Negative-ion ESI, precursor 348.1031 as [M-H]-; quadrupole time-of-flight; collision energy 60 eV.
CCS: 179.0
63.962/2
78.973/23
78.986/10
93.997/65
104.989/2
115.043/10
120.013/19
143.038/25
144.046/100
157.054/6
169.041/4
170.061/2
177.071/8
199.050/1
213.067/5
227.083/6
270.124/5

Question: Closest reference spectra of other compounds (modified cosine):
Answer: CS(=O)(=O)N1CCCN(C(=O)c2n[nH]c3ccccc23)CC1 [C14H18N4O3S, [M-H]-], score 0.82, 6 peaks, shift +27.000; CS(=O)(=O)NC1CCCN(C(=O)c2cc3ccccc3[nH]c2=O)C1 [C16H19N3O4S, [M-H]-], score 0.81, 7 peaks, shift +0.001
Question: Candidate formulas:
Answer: C13H20FN3O5S (-1.1 ppm), C16H19N3O4S (+2.1 ppm), C12H19N3O9 (-5.0 ppm); 86 CHNOPSFCl formulas within 10 ppm
Question: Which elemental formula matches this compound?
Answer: C16H19N3O4S
Question: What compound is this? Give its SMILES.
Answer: CC1CN(C(=O)c2c[nH]c3ccccc3c2=O)CCN1S(C)(=O)=O
